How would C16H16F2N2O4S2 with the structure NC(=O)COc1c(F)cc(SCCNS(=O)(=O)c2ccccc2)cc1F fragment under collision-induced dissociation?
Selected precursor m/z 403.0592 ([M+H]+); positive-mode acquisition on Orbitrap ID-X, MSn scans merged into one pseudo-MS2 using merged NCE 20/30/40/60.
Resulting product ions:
MZ=58.0287, abundance=100.0, id=C2H4NO+; MZ=218.0082, abundance=50.5, id=C8H6F2NO2S+; MZ=219.0778, abundance=2.1; MZ=239.0593, abundance=4.7; MZ=246.0395, abundance=20.9, id=C10H10F2NO2S+; MZ=276.0258, abundance=2.3; MZ=344.0630, abundance=3.8
